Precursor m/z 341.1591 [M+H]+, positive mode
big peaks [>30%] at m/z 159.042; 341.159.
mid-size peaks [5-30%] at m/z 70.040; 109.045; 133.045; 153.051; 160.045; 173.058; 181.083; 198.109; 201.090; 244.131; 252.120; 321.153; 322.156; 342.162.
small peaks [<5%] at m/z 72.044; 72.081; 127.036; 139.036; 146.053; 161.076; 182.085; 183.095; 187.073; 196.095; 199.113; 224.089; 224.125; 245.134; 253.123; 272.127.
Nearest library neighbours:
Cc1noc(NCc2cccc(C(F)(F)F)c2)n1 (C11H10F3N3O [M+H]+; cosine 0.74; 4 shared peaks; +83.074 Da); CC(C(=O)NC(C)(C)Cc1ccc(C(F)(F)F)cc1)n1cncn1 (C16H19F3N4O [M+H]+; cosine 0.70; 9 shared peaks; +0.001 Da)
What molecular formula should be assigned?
C16H19F3N4O
Product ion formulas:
321.153 C16H19F2N4O+, 252.120 C14H16F2NO+, 244.131 C13H17F3N+, 198.109 C11H14F2N+, 70.040 C2H4N3+
Which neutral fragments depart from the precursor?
FH (hydrogen fluoride) to 321.153
Suggested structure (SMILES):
CC(C(=O)NCC(C)(C)c1cccc(C(F)(F)F)c1)n1cncn1
Instrument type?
Bruker timsTOF Pro 2
Energy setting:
stepped 20/40/60 eV
CCS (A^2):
173.0
